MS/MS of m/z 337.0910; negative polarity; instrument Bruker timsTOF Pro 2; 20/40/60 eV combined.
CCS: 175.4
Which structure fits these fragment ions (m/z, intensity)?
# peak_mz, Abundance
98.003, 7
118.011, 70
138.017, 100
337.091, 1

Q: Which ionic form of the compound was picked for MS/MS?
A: [M-H]-
Q: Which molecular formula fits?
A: C18H12F2N4O
Q: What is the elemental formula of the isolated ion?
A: C18H11F2N4O-
Q: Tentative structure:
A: c1(C(=O)Nc2ccnn2-c2ccccc2C)c(F)cc(C#N)cc1F
